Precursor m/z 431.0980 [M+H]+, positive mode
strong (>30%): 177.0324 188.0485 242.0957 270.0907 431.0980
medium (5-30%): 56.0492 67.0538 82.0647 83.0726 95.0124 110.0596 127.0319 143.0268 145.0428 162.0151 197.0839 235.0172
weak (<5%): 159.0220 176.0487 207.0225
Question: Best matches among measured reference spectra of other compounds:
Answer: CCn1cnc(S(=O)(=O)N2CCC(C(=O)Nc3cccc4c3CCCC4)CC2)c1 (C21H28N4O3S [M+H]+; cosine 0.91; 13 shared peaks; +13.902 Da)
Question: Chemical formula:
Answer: C15H22N6O3S3
Question: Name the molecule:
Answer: 1-[(1-ETHYL-1H-IMIDAZOL-4-YL)SULFONYL]-N-[5-(ETHYLSULFANYL)-1,3,4-THIADIAZOL-2-YL]PIPERIDINE-4-CARBOXAMIDE
Question: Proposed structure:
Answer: CCSc1nnc(NC(=O)C2CCN(S(=O)(=O)c3cn(CC)cn3)CC2)s1
Question: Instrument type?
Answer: Orbitrap ID-X
Question: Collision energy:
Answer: merged NCE 20/30/60
